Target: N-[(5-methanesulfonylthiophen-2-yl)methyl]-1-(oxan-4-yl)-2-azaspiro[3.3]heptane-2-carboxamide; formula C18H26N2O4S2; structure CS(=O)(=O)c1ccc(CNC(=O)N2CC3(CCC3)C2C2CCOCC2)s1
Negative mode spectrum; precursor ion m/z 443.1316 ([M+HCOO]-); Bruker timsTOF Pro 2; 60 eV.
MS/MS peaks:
**high (over 30%)** 78.986 [CH3O2S-] 80.981 [C4HS-] 160.973 [C5H5O2S2-]
**mid (5 to 30%)** 152.005 [C6H4N2OS-]
**low (up to 5%)** 92.980 [C5HS-]
